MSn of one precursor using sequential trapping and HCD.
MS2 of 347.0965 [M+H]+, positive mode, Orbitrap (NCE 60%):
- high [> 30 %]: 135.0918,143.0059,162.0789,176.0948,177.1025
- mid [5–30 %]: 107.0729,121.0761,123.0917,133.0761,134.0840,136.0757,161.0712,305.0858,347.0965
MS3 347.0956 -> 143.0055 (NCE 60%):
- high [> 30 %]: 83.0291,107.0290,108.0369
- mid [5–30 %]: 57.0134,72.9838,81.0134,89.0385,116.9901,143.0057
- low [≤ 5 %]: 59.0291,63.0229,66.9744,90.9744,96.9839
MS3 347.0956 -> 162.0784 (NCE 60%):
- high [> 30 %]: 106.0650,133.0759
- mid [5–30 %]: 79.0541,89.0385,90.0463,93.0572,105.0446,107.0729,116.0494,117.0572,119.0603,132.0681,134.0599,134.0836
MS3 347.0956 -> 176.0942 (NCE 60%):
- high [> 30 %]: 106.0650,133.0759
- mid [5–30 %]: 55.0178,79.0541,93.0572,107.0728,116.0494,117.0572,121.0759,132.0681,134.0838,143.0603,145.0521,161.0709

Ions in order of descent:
C18H17ClFN2O2+ -(C11H12N2O2)-> C7H5ClF+
C18H17ClFN2O2+ -(C9H7ClFO)-> C9H10N2O+
C18H17ClFN2O2+ -(C8H5ClFO)-> C10H12N2O+
1. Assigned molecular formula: C18H16ClFN2O2
2. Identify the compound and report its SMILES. CN1C(=O)CCc2cc(NC(=O)Cc3c(F)cccc3Cl)ccc21
3. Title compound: 2-(2-CHLORO-6-FLUOROPHENYL)-N-(1-METHYL-2-OXO-1,2,3,4-TETRAHYDROQUINOLIN-6-YL)ACETAMIDE
